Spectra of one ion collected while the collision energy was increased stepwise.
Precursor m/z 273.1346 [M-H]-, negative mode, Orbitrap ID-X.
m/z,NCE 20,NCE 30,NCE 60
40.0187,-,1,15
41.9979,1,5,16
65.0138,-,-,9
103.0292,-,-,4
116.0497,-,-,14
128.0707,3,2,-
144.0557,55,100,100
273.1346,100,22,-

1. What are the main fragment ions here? 41.9979 CNO-; 40.0187 C2H2N-
2. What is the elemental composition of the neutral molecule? C14H18N4O2
3. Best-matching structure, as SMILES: CC(C)C(CO)NC(=O)c1cc(-c2ccncc2)n[nH]1
